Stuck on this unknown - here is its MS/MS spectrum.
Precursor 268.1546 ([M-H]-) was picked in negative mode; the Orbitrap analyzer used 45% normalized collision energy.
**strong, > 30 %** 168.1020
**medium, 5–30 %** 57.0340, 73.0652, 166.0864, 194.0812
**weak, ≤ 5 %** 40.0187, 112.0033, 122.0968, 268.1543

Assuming [M-H]-, what neutral mass results? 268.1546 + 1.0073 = 269.1619 Da.
How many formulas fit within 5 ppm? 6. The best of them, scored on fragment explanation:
C8H24N5O3P +0.7 ppm, 97%
C12H25F2NOS -2.3 ppm, 21%
C7H20FN7O3 +2.6 ppm, 99%
C14H23NO4 -3.1 ppm, 100%
Result: C14H23NO4 (-3.1 ppm, RDBE 4). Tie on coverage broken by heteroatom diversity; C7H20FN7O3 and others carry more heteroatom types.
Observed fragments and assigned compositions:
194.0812 C10H12NO3-, loss of C4H10O
168.1020 C9H14NO2-, loss of C5H8O2 (Boc group as isobutene + CO2)
166.0864 C9H12NO2-, loss of C5H10O2
122.0968 C8H12N-, loss of C6H10O4
73.0652 C4H9O-, loss of C10H13NO3
57.0340 C3H5O-, loss of C11H17NO3
40.0187 C2H2N-, loss of C12H20O4
Annotation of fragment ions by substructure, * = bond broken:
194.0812 *C(=O)N1CC2(CCCC2)CC1C(=O)O
168.1020 *N1CC2(CCCC2)CC1C(=O)O
166.0864 *N1CC2(CCCC2)CC1C(=O)O
122.0968 *C1CC2(CCCC2)CN1*
Spectrum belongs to (S)-2-(tert-Butoxycarbonyl)-2-azaspiro[4.4]nonane-3-carboxylic acid (C14H23NO4); structure given as C1N(C(=O)OC(C)(C)C)C(C(=O)O)CC12CCCC2.
